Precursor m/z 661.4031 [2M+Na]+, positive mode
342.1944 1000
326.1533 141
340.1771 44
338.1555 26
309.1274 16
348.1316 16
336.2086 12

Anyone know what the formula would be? C18H26FN3O
Instrument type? Bruker timsTOF Pro 2
Collision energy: 40 eV
Collision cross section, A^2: 249.3
